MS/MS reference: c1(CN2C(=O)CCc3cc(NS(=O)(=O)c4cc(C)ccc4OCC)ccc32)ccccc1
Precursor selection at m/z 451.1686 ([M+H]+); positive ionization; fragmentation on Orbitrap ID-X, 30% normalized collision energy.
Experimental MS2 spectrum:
345.1263 ... 2
252.1258 ... 100
251.1179 ... 5
161.0709 ... 9
91.0540 ... 34
